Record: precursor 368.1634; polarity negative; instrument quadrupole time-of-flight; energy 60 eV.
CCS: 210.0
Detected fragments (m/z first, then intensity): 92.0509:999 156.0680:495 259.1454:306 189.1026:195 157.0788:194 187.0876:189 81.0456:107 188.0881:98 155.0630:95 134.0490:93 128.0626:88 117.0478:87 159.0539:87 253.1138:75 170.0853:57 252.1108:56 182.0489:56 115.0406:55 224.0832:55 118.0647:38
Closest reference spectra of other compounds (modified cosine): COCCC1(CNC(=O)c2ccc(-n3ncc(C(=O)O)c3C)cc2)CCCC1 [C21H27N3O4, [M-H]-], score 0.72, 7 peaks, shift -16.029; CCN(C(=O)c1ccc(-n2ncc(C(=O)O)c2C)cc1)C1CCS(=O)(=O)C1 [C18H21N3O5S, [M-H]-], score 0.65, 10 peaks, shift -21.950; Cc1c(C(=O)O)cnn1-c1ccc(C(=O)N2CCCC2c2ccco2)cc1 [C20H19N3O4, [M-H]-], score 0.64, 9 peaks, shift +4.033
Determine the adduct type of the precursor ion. [M-H]-
Formulas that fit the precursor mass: C19H28ClNO4 (0.0 ppm), C20H23N3O4 (+4.9 ppm), C17H24F5NO2 (-5.5 ppm), C16H27F3NO3P (+7.1 ppm), C15H24ClN7O2 (+7.2 ppm); 66 CHNOPSFCl formulas within 10 ppm
Best-fit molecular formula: C20H23N3O4
Product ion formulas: 224.0832 C13H10N3O-; 182.0489 C11H6N2O-; 170.0853 C11H10N2-; 157.0788 C10H9N2-; 155.0630 C10H7N2-; 92.0509 C6H6N-; 81.0456 C4H5N2-
Molecular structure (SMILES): Cc1c(C(=O)O)cnn1-c1ccc(C(=O)NC2C3CCOC3C2(C)C)cc1
